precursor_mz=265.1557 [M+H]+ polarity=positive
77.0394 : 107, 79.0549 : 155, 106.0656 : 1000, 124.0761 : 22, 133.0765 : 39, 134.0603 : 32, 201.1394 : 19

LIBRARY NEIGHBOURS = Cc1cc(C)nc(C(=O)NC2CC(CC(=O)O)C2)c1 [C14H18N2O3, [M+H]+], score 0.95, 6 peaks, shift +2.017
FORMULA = C14H20N2O3
FRAGMENTS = 134.0603 C8H8NO+; 133.0765 C8H9N2+; 106.0656 C7H8N+; 79.0549 C6H7+; 77.0394 C6H5+
SMILES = Cc1cc(C)nc(C(=O)NC(CC(C)C)C(=O)O)c1
INSTRUMENT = Bruker timsTOF Pro 2
COLLISION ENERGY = 40 eV
CCS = 168.6
